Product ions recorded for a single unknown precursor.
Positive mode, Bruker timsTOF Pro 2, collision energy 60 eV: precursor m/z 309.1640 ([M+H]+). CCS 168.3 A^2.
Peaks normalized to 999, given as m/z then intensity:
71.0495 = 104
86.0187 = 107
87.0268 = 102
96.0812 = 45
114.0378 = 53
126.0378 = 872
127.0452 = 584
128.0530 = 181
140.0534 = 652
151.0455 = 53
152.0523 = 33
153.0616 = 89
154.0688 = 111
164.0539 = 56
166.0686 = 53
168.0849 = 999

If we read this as [M+H]+, the neutral should be 309.1640 - 1.0073 = 308.1567 Da.
10 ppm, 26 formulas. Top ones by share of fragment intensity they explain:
C13H25FN2O3S -0.9 ppm, 95%
C16H24N2O2S +2.8 ppm, 99%
C9H21FN8OS +7.8 ppm, 98%
C11H22F2N6S -8.9 ppm, 95%
Given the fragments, C16H24N2O2S is the most plausible formula (+2.8 ppm; RDBE 6).
Interpretation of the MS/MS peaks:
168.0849 C9H14NS+, loss of C7H11NO2
140.0534 C7H10NS+, loss of C9H15NO2
128.0530 C6H10NS+, loss of C10H15NO2
127.0452 C6H9NS+, loss of C10H16NO2
126.0378 C6H8NS+, loss of C10H17NO2
Compound: Cc1nc(C2CCCN(CC3(CC(=O)O)CC3)C2)sc1C; Formula: C16H24N2O2S
The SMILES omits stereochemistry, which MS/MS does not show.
